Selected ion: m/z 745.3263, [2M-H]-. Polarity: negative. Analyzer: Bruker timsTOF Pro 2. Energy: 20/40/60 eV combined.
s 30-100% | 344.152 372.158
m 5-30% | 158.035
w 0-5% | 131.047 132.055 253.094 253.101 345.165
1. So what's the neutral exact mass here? 373.1651
2. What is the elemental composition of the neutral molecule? C20H19N7O
3. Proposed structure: Cc1nn(Cc2ccccc2)c(C)c1C(=O)Nc1cccc(-n2cnnn2)c1
